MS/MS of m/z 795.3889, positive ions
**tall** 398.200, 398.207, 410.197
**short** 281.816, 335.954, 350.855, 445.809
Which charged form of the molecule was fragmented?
[2M+H]+
What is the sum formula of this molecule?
C21H24FN5O2
Any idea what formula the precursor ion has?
C42H49F2N10O4+
Instrument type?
Bruker timsTOF Pro 2
Energy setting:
40 eV
CCS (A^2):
275.1
